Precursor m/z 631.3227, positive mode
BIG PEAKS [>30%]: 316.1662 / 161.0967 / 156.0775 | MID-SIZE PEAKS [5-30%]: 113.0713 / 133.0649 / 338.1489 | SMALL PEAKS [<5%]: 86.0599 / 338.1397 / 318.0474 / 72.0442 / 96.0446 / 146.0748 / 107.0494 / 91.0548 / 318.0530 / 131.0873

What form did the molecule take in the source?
[2M+H]+
Deduce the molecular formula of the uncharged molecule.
C17H21N3O3
How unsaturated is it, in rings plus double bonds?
9
Which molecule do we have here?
1-(3,5-dimethyl-1,2-oxazol-4-yl)-3-[1-(3-methoxyphenyl)cyclobutyl]urea
Structure, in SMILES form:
COc1cccc(C2(NC(=O)Nc3c(C)noc3C)CCC2)c1
Which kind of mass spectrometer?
Bruker timsTOF Pro 2
Energy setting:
20/40/60 eV combined
CCS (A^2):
245.2
